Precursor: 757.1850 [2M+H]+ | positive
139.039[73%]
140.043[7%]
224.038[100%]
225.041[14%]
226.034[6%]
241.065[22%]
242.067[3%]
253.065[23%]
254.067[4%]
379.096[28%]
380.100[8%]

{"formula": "C17H18N2O6S", "fragments": "224.038 C10H10NO3S+; 139.039 C7H7O3+", "smiles": "Cc1oc(CNC(=O)c2ccc3c(c2)CCN3S(C)(=O)=O)cc1C(=O)O", "name": "5-{[(1-methanesulfonyl-2,3-dihydro-1H-indol-5-yl)formamido]methyl}-2-methylfuran-3-carboxylic acid", "instrument": "Bruker timsTOF Pro 2", "collision_energy": "40 eV", "ccs": "255.3"}
